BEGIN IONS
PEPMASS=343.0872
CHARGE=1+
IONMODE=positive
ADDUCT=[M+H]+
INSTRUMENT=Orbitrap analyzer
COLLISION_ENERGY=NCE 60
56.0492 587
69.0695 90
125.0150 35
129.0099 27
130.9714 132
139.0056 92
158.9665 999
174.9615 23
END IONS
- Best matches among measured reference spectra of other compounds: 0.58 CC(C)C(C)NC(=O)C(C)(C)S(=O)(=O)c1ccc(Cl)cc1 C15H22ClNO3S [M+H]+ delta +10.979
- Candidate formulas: C13H15FN4O4S (+0.3 ppm), C15H19ClN2O3S (-1.7 ppm), C14H8F2N8O (+3.0 ppm); 52 CHNOPSFCl formulas within 5 ppm
- Predicted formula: C15H19ClN2O3S
- Ion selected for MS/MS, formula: C15H20ClN2O3S+
- Substructure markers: 125.0150 = chlorobenzyl
- Functional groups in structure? sulfone; urea; benzene ring; aryl chloride
- Which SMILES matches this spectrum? O=C(NC1CCCC1)N1CC(S(=O)(=O)c2ccc(Cl)cc2)C1
